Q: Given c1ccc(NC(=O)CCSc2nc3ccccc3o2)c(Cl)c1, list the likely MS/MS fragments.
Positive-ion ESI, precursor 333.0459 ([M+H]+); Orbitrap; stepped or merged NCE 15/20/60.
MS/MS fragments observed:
mz_array: [55.0178, 93.0572, 126.0105, 128.0261, 140.0261, 146.0601, 152.0164, 154.0054, 154.0418, 182.0367, 206.0270, 333.0458]
intensity_array: [33, 4, 23, 24, 5, 2, 38, 14, 2, 100, 23, 12]
annotation: ["C3H3O+", "C6H7N+", "C6H5ClN+", "C6H7ClN+", "C7H7ClN+", "C9H8NO+", "C7H6NOS+", "C7H5ClNO+", "C8H9ClN+", "C9H9ClNO+", "C10H8NO2S+", "C16H14ClN2O2S+"]
